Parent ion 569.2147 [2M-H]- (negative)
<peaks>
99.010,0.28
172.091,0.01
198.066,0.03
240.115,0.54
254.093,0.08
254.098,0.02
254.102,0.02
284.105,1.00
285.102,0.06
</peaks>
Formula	C15H15N3O3
Precursor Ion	C30H29N6O6-
Fragments	284.105 C15H14N3O3-, 254.093 C14H12N3O2-, 240.115 C14H14N3O-, 99.010 C4H3O3-
Groups	carboxylic acid, lactam, benzene ring, pyrazole
Smiles	O=C(O)C1CC(=O)N(c2cccc(Cn3cccn3)c2)C1
Instrument	Bruker timsTOF Pro 2
Collision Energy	40 eV
Ccs	227.3
